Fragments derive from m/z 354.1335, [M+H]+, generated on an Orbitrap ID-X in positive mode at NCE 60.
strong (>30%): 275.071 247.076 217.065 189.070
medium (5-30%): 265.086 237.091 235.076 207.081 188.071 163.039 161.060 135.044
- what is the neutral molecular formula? C20H19NO5
- Structural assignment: CN1Cc2c(ccc3c2OCO3)C2C(O)Cc3cc4c(cc3C21)OCO4
- Compound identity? Chelidonine
